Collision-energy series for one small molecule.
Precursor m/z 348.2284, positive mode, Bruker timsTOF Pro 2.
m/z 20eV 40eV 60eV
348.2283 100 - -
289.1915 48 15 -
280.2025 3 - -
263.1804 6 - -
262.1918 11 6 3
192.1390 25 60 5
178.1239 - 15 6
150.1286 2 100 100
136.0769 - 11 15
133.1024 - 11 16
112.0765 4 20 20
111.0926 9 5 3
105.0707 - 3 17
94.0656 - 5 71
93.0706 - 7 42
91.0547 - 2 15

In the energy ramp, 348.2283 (C19H30N3O3+) starts as the base peak and 150.1286 (C10H16N+) ends as it.
Which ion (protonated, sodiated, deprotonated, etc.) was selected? [M+H]+. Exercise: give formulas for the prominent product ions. 289.1915 C17H25N2O2+, 262.1918 C15H24N3O+, 192.1390 C12H18NO+, 178.1239 C11H16NO+, 150.1286 C10H16N+, 136.0769 C8H10NO+, 133.1024 C10H13+, 112.0765 C6H10NO+. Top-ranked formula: C19H29N3O3. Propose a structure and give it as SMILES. C12CC3CC(NC(C)=O)(C1)CC(C(=O)NCCNC(=O)C1CC1)(C3)C2. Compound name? N-[2-(cyclopropylformamido)ethyl]-3-acetamidoadamantane-1-carboxamide.
